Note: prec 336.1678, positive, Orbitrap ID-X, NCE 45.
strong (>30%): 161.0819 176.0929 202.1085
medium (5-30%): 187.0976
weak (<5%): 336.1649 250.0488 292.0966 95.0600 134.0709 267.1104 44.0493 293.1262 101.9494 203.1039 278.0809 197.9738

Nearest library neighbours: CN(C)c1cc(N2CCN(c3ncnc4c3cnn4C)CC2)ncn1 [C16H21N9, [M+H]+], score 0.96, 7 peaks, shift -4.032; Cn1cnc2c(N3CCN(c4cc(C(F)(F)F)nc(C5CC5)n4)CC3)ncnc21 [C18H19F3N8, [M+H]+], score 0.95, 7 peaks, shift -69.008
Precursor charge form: [M+H]+
Which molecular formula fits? C16H17N9
Contained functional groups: piperazine, imidazole, pyrimidine
Annotation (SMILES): Cn1cnc2c(N3CCN(c4ncnc5cc[nH]c45)CC3)ncnc21
